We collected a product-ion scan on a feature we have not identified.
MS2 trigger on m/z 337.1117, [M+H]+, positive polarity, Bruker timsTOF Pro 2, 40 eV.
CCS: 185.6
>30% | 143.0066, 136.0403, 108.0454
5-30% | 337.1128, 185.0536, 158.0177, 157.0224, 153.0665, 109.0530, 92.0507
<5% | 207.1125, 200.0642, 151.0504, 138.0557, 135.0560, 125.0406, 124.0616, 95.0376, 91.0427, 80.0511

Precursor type [M+H]+; M(neutral) = 337.1117 - 1.0073 = 336.1044 Da.
Elemental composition C17H18ClFN2O2 (+1.0 ppm, RDBE 9), picked from 79 formulas within 10 ppm.
Interpreting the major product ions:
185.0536 C10H11ClF+, loss of C7H8N2O2
158.0177 C7H6ClFN+, loss of C10H13NO2
153.0665 C7H9N2O2+, loss of C10H10ClF
143.0066 C7H5ClF+, loss of C10H14N2O2
136.0403 C7H6NO2+, loss of C10H13ClFN
Which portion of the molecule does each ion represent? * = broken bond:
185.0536 *C(c1ccc(Cl)cc1F)C(C)C
158.0177 *NC(*)c1ccc(Cl)cc1F
153.0665 *NC(=O)c1c[nH]c(=O)cc1C
143.0066 *C(*)c1ccc(Cl)cc1F
Top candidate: N-[1-(4-chloro-2-fluorophenyl)-2-methylpropyl]-4-methyl-6-oxo-1,6-dihydropyridine-3-carboxamide, C17H18ClFN2O2, SMILES O=c1cc(C)c(C(=O)NC(c2ccc(Cl)cc2F)C(C)C)c[nH]1
